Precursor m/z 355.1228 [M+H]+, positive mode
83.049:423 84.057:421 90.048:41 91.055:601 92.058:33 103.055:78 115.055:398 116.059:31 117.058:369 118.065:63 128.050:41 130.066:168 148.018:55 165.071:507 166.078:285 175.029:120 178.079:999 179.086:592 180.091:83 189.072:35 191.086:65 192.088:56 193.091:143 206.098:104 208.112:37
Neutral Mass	354.1150
Formula	C18H18N4O2S
Fragments	179.086 C14H11+, 178.079 C14H10+, 165.071 C13H9+, 91.055 C7H7+, 84.057 C3H6N3+
Groups	sulfonamide, benzene ring
Smiles	Cn1nncc1S(=O)(=O)N1Cc2ccccc2C(c2ccccc2)C1
Instrument	Bruker timsTOF Pro 2
Collision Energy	60 eV
Ccs	175.3
